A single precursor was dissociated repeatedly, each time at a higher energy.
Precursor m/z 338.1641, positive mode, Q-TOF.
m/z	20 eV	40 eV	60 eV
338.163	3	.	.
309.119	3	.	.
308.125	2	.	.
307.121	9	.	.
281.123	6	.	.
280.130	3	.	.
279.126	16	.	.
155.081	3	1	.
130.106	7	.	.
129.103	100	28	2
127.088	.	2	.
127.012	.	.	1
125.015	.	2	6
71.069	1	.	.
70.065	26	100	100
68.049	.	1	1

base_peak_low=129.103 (C6H13N2O+); base_peak_high=70.065 (C4H8N+)
{"adduct": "[M+H]+", "fragments": "279.126 C15H20ClN2O+; 129.103 C6H13N2O+; 70.065 C4H8N+", "formula": "C17H24ClN3O2", "smiles": "CNC(=O)C1CCCN1C(=O)NCC(C)(C)c1cccc(Cl)c1"}
